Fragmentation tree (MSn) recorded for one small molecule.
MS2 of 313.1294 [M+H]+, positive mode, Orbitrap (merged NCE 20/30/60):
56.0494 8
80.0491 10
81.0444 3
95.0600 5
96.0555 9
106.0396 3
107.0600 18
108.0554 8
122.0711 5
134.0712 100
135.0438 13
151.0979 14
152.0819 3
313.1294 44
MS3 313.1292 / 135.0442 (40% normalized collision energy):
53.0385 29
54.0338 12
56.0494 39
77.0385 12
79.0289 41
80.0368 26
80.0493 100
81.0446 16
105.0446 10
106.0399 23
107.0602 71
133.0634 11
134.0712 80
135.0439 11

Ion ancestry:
C16H17N4O3+, minus C8H10N4O gives C8H7O2+
FORMULA	C16H16N4O3
SMILES	c1cc(NC2CN(C(=O)Cc3ccc4c(c3)OCO4)C2)ncn1
